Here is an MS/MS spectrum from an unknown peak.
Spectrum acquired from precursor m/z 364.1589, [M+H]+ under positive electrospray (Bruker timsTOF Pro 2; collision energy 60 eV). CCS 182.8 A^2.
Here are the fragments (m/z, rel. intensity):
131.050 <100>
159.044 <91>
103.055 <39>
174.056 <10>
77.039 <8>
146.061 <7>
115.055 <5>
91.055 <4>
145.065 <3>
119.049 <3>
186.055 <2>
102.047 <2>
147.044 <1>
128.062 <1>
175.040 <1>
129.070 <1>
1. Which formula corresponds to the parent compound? C19H25NO4S
2. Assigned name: 1-[3-(methanesulfonylmethyl)-1-benzofuran-2-carbonyl]-2,6-dimethylazepane
3. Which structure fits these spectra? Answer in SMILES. CC1CCCC(C)N(C(=O)c2oc3ccccc3c2CS(C)(=O)=O)C1
